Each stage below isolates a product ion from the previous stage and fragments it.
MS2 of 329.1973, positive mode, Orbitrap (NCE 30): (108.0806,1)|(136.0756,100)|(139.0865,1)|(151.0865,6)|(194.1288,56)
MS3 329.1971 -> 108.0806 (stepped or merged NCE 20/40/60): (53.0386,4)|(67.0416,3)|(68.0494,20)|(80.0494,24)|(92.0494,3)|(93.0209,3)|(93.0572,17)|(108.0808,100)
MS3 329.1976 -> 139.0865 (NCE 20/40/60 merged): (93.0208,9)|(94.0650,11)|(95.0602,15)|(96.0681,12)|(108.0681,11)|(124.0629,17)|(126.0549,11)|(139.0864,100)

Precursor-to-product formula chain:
C18H25N4O2+ -(C11H15N3O2)-> C7H10N+
C18H25N4O2+ -(C11H14N2O)-> C7H11N2O+
Anyone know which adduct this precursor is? [M+H]+
What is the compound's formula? C18H24N4O2
Q: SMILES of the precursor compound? COc1ccnc(N2CCN(C(=O)c3cc[nH]c3C(C)C)CC2)c1
